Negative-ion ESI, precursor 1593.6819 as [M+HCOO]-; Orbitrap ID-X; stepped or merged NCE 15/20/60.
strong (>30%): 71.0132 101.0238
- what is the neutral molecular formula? C69H112O38
- Structure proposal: CC1OC(OC2C(OC(=O)C34CCC(C)(C)CC3C3=CCC5C6(C)CC(O)C(OC7OC(COC8OC(COC9OC(CO)C(O)C(O)C9O)C(O)C(O)C8O)C(O)C(O)C7O)C(CO)(CO)C6CCC5(C)C3(C)CC4O)OCC(O)C2O)C(O)C(O)C1OC1OCC(O)C(OC2OCC(O)(CO)C2O)C1O
- Identified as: Platycoside E
- Typical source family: Campanulaceae
